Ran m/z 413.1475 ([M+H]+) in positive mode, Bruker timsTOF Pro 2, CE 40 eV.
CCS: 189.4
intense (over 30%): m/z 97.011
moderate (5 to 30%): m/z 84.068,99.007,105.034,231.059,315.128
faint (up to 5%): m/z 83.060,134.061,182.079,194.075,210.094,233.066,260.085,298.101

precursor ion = C21H25N4OS2+
fragments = 105.034 C7H5O+; 97.011 C5H5S+; 84.068 C4H8N2+
formula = C21H24N4OS2
smiles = O=C(NCc1nc(CN2CCN(Cc3cccs3)CC2)cs1)c1ccccc1
